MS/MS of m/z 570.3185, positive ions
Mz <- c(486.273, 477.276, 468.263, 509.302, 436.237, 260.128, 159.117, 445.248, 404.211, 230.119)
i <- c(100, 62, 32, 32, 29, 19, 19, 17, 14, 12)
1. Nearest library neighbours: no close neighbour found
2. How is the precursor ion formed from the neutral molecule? [M+H-H2O]+
3. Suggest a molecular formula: C31H45N3O8
4. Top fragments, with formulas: 509.302 C30H41N2O5+; 477.276 C29H37N2O4+
5. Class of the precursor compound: Phenylpropanoids and polyketides > Macrolactams
6. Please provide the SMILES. C=CCNc1c(O)cc2c(O)c1CC(C)CC(OC)C(O)C(C)C=C(C)C(OC(N)=O)C(OC)C=CC=C(C)C(=O)N2
7. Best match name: Retaspimycin
8. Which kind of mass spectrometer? Orbitrap ID-X
9. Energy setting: NCE 20%
